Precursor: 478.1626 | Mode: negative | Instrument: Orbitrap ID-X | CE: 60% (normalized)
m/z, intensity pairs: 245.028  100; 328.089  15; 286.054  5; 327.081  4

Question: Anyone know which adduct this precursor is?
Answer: [M-H]-
Question: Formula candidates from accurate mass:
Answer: C23H25ClF3N5O (-0.2 ppm), C23H30NO8P (-2.1 ppm), C19H33ClF3NO5S (-4.4 ppm); 139 CHNOPSFCl formulas within 5 ppm
Question: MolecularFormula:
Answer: C23H25ClF3N5O
Question: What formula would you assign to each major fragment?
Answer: 327.081 C17H13ClFN4-
Question: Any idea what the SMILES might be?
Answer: CC(C)NC(=O)N1CCC(N=C2Nc3cc(F)ccc3N(CC(F)F)c3ccc(Cl)cc32)C1
Question: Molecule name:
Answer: NVS-PAK1-1
